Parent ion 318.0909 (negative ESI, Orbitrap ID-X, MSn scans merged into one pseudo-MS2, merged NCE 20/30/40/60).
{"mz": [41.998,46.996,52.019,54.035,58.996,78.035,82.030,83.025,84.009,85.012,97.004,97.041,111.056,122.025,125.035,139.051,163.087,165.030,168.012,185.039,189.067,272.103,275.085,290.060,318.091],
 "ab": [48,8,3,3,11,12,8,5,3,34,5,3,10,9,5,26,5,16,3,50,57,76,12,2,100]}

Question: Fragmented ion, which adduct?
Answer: [M-H]-
Question: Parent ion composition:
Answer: C15H16N3O3S-
Question: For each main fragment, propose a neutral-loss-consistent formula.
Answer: 272.103 C14H14N3O3-, 189.067 C10H9N2O2-, 185.039 C7H9N2O2S-
Question: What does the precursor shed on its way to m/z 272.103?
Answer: CH2S
Question: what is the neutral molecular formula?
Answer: C15H17N3O3S
Question: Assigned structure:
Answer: O=C(CN1C(=O)NC2(CCSC2)C1=O)NCc1ccccc1
